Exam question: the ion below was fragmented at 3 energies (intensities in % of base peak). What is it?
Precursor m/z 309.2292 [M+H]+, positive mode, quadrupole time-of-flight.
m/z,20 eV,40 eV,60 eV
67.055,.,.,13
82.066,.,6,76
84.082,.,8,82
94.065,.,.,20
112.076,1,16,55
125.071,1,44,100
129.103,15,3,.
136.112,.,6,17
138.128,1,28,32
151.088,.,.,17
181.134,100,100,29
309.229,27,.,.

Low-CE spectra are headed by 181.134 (C10H17N2O+); high-CE spectra are headed by 125.071 (C6H9N2O+).
Question: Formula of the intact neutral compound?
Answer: C16H28N4O2
Question: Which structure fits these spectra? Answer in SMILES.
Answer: C=C(C)CN1CCC(NC(=O)N2CCC(C(N)=O)CC2)CC1
Question: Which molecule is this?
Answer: N1-[1-(2-methylprop-2-en-1-yl)piperidin-4-yl]piperidine-1,4-dicarboxamide
